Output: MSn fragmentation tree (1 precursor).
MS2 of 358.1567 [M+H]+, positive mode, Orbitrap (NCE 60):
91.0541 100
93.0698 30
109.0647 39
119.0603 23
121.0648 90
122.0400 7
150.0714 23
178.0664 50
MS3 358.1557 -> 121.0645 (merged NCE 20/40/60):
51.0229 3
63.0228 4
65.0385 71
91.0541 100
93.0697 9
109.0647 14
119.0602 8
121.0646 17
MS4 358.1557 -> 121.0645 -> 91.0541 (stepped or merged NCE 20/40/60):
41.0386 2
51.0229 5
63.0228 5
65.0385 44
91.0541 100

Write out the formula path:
C19H21FN3O3+ -(C11H12FN3O2)-> C8H9O+ -(CH2O)-> C7H7+
formula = C19H20FN3O3
smiles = COc1ccccc1CNC(=O)NC1CC(=O)N(c2cccc(F)c2)C1
